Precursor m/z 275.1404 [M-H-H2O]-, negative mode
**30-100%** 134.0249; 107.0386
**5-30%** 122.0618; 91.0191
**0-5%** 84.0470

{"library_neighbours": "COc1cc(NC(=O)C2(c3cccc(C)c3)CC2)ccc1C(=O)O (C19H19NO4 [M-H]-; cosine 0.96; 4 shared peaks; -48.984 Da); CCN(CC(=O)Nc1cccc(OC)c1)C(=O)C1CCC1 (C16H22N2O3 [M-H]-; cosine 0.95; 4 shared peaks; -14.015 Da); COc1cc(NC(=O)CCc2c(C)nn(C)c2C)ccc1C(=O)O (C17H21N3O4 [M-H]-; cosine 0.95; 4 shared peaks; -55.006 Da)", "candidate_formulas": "C15H22N2O4 (+1.0 ppm), C13H27O5P (-4.7 ppm), C8H19FN8O3 (+6.2 ppm), C15H22F4O (-8.3 ppm), C15H23ClN4 (-9.8 ppm); 21 CHNOPSFCl formulas within 10 ppm", "formula": "C15H22N2O4", "fragments": "134.0249 C7H4NO2-, 122.0618 C7H8NO-, 107.0386 C6H5NO-, 91.0191 C6H3O-", "smiles": "COC(=O)c1ccc(C(C)N2CC3OCCN(C)C3C2)o1", "instrument": "Bruker timsTOF Pro 2", "collision_energy": "60 eV", "ccs": "170.8"}
